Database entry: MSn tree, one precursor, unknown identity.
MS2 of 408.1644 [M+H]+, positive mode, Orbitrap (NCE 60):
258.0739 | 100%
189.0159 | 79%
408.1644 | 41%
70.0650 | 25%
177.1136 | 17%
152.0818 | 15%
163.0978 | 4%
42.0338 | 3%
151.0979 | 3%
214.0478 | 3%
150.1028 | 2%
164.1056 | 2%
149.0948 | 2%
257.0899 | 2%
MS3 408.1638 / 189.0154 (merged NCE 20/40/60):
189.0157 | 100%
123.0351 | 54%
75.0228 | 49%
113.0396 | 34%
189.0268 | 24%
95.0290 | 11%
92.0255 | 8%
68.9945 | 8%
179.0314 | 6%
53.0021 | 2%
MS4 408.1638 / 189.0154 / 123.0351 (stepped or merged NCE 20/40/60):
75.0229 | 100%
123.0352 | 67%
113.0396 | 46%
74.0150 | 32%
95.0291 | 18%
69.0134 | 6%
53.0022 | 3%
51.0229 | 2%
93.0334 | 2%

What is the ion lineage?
C19H21F3N5O2+, minus C11H17N5 gives C8H4F3O2+
Molecular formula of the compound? C19H20F3N5O2
Common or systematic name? 1-{3-METHYL-2H,3H-IMIDAZO[1,2-C]PYRIMIDIN-7-YL}-4-[3-(TRIFLUOROMETHOXY)BENZOYL]PIPERAZINE
Annotation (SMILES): N1(C2=CC3=NCC(C)N3C=N2)CCN(C(=O)c2cccc(OC(F)(F)F)c2)CC1
